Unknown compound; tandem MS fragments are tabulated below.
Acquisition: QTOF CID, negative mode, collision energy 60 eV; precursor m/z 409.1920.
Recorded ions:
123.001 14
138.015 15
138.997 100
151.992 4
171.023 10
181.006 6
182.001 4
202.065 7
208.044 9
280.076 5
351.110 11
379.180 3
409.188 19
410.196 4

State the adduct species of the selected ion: [M-H]-
Determine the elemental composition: C19H30N4O4S
What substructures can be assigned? ester, methoxy, tertiary amine, urea, piperidine, morpholine
What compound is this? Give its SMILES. c1(C(=O)OC)c(C)nsc1NC(=O)N1CCC(CN2CC(C)OC(C)C2)CC1
